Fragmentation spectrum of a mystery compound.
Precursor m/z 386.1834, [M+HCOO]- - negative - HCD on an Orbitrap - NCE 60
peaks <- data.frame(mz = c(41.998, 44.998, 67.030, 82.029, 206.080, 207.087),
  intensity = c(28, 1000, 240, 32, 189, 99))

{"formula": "C18H23N5O2", "groups": "amide, urea, benzene ring, imidazole", "smiles": "Cc1ccc(N2CCN(CC(=O)NCCCn3ccnc3)C2=O)cc1"}
